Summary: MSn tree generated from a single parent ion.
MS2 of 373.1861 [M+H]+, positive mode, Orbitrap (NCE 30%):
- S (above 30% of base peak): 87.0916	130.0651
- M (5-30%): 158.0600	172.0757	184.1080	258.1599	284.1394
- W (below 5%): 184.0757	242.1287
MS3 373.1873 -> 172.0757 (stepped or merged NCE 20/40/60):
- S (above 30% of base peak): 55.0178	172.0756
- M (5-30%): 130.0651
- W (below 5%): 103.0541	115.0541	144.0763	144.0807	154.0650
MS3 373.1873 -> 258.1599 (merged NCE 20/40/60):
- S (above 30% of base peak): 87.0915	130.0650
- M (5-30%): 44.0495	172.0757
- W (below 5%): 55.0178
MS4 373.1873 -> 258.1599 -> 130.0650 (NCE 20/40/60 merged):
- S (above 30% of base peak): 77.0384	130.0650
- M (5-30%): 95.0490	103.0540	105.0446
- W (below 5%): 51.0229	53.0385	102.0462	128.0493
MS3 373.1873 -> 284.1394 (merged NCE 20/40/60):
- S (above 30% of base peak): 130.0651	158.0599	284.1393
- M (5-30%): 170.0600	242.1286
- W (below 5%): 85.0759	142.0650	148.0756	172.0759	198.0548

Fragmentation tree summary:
C19H25N4O4+ -(C8H15N3O3)-> C11H10NO+
C19H25N4O4+ -(C4H5NO3)-> C15H20N3O+ -(C6H12N2O)-> C9H8N+
C19H25N4O4+ -(C3H7NO2)-> C16H18N3O2+
Q: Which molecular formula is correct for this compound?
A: C19H24N4O4
Q: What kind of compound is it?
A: Tryptamines and derivatives
Q: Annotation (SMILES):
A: O=C(O)CCNC(=O)N1CCN(C(=O)CCc2c[nH]c3ccccc23)CC1
